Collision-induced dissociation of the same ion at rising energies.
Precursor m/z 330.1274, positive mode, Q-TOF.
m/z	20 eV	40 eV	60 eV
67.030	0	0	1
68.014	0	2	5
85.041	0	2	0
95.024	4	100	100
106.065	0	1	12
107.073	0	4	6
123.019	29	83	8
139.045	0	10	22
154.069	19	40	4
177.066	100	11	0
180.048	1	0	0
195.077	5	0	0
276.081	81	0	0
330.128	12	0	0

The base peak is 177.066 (C9H9N2O2+) when the collision energy is low and 95.024 (C4H3N2O+) when it is high.
ADDUCT	[M+H]+
FORMULA	C17H19N3O2S
SMILES	CSc1cccc(N(C)C(=O)c2cnc(OCC3CC3)cn2)c1
